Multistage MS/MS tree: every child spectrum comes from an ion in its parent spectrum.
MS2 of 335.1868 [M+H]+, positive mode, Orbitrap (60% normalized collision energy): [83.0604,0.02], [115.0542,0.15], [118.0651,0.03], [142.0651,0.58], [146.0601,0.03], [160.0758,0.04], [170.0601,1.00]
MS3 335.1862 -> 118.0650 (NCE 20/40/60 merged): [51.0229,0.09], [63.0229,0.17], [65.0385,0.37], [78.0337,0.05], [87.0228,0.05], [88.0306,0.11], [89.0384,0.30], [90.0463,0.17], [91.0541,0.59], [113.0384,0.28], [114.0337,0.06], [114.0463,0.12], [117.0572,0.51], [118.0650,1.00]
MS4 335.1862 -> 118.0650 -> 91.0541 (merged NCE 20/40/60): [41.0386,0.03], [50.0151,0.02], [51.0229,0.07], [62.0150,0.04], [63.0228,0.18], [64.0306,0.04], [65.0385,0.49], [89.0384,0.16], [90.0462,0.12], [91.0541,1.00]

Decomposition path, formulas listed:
C20H23N4O+ -(C12H15N3O)-> C8H8N+ -(CHN)-> C7H7+
FORMULA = C20H22N4O
SMILES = Cn1cncc1C1CCN(C(=O)c2ccc(-n3cccc3)cc2)CC1
